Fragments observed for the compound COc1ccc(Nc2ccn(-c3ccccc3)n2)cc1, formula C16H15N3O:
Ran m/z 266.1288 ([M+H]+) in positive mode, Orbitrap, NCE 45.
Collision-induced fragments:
	95.0491; 11 (C6H7O+)
	103.0542; 16
	104.0495; 12 (C7H6N+)
	106.0651; 10 (C7H8N+)
	122.0601; 60 (C7H8NO+)
	130.0652; 12
	131.0604; 16
	133.0760; 7
	134.0601; 16
	136.0758; 9
	148.0631; 15
	158.0714; 100 (C9H8N3+)
	163.0867; 13
	222.1029; 7 (C14H12N3+)
	266.1292; 17 (C16H16N3O+)
